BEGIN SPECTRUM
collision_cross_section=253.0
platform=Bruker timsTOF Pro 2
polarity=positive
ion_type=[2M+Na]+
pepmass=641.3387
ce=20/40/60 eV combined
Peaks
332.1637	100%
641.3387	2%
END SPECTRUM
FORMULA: C17H24FNO3
